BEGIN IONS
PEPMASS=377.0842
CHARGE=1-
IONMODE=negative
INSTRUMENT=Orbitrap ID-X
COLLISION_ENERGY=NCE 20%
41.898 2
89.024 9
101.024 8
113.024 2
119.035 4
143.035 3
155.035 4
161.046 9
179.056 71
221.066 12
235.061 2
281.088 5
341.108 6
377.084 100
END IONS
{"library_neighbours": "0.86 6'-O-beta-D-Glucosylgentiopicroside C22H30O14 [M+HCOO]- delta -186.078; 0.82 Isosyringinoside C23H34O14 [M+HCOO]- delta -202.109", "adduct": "[M+Cl]-", "neutral_mass": "342.1162", "candidate_formulas": "C17H18N4O2S (-0.7 ppm), C9H22N6O4S2 (+1.2 ppm), C12H21F2N2O5P (-2.4 ppm), C12H22O11 (-4.1 ppm); 38 CHNOPSFCl formulas within 5 ppm", "formula": "C12H22O11", "precursor_ion": "C12H22ClO11-", "class": "Lipids and lipid-like molecules > Fatty Acyls > Fatty acyl glycosides", "smiles": "O=CC(O)C(O)C(O)C(O)COC1OC(CO)C(O)C(O)C1O", "name": "Melibiose, pure"}
